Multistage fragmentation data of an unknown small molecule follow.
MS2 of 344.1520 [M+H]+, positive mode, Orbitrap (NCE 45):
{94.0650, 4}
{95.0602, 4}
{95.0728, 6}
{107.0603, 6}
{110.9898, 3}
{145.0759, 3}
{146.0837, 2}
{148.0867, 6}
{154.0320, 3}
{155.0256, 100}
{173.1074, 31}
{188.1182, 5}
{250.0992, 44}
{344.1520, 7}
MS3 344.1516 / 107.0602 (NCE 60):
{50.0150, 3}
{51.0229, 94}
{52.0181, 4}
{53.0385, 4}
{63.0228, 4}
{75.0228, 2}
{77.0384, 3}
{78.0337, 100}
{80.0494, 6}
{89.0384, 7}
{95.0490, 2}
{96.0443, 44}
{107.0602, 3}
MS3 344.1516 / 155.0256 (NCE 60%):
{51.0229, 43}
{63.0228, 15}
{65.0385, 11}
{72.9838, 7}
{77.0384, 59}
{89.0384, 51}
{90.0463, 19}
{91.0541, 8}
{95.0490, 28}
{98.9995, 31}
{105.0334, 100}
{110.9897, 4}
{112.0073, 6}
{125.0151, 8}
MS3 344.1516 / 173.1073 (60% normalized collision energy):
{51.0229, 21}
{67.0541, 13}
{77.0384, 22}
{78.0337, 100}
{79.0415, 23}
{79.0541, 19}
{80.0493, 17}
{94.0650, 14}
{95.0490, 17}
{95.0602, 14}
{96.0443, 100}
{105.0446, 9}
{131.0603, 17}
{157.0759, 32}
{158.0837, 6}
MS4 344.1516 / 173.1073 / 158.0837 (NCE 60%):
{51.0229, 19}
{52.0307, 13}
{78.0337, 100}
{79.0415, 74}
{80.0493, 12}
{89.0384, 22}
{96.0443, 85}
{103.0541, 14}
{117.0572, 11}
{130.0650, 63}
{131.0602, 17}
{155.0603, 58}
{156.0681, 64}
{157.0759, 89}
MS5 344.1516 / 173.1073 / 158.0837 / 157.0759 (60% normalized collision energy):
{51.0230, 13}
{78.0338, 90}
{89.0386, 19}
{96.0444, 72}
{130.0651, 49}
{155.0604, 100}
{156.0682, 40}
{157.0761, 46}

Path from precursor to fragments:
C19H23ClN3O+, minus C13H16ClNO gives C6H7N2+
C19H23ClN3O+, minus C11H15N3 gives C8H8ClO+
C19H23ClN3O+, minus C8H10ClNO gives C11H13N2+, minus CH3 gives C10H10N2+, minus H gives C10H9N2+
{"formula": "C19H22ClN3O", "smiles": "COc1cccc(CN2CCC3CN(c4ccccn4)CC32)c1Cl", "name": "2-{1-[(2-chloro-3-methoxyphenyl)methyl]-octahydropyrrolo[2,3-c]pyrrol-5-yl}pyridine"}
